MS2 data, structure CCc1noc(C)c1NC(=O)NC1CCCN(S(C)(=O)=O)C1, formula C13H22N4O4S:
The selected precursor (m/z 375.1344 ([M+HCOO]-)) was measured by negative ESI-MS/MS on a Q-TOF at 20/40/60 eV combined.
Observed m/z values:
78.985	6	CH3O2S-
125.072	6	C6H9N2O-
177.071	3	C6H13N2O2S-
196.109	25	C9H14N3O2-
203.050	56	C7H11N2O3S-
274.087	34	C10H16N3O4S-
329.129	100	C13H21N4O4S-
